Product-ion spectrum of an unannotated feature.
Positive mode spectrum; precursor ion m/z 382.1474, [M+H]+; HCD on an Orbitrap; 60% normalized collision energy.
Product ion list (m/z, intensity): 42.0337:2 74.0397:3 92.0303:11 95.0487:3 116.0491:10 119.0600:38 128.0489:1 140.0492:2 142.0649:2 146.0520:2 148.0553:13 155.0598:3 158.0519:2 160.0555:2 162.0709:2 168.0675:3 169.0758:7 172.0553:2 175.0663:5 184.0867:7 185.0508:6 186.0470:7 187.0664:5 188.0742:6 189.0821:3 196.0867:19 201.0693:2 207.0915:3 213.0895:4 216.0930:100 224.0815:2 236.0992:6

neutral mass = 381.1401
precursor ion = C20H18F2N5O+
fragments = 216.0930 C12H11FN3+, 196.0867 C12H10N3+, 119.0600 C7H7N2+
formula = C20H17F2N5O
rdbe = 14
groups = amide; benzene ring; imidazole; pyrazole
smiles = Cn1ncc(NC(=O)C(c2ccccc2)n2cnc3ccccc32)c1C(F)F
